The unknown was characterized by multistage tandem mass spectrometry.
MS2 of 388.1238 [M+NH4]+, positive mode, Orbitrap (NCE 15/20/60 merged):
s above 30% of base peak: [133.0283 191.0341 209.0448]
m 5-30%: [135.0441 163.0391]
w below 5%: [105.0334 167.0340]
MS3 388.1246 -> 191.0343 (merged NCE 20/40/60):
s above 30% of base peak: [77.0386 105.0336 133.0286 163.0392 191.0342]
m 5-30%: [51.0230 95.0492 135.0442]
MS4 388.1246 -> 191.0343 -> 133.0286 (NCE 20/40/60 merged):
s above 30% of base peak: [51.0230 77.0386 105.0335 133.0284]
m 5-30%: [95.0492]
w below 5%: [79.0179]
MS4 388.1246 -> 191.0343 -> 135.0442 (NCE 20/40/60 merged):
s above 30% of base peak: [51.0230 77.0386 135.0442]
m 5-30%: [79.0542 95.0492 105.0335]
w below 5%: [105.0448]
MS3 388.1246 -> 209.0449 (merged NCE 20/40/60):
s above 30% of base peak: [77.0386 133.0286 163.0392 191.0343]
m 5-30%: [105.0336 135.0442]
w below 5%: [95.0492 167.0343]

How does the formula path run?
C16H22NO10+ -(C6H15NO6)-> C10H7O4+ -(C2H2O2)-> C8H5O2+
C16H22NO10+ -(C6H15NO6)-> C10H7O4+ -(C2O2)-> C8H7O2+
C16H22NO10+ -(C6H13NO5)-> C10H9O5+
Formula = C16H18O10
Smiles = OCC1OC(Oc2cc3c(cc2C=CC(=O)O)OCO3)C(O)C(O)C1O
Name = Thyrsifloside
